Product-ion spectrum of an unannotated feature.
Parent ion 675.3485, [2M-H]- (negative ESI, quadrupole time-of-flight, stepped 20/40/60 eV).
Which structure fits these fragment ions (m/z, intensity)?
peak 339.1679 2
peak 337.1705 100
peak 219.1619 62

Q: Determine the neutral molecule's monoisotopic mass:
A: 338.1776
Q: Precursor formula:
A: C32H51N8O4S2-
Q: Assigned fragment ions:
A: 337.1705 C16H25N4O2S-; 219.1619 C12H19N4-
Q: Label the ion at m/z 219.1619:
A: C12H19N4-
Q: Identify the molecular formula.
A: C16H26N4O2S
Q: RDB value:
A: 6
Q: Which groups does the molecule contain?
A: sulfonamide, pyrrolidine
Q: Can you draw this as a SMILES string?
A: C=CCCS(=O)(=O)N1CC(c2nc(C(C)C)n[nH]2)C(C2CC2)C1
